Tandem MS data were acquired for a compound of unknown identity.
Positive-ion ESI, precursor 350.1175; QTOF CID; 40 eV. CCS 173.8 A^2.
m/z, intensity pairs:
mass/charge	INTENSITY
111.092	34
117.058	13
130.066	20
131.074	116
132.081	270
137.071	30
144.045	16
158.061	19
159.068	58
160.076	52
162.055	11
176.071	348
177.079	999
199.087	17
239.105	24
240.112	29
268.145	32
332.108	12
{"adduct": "[M+H]+", "formula": "C16H19N3O4S", "smiles": "CCn1cc(S(=O)(=O)N2CCCc3c(C(=O)O)cccc32)nc1C", "name": "1-[(1-ethyl-2-methyl-1H-imidazol-4-yl)sulfonyl]-1,2,3,4-tetrahydroquinoline-5-carboxylic acid"}
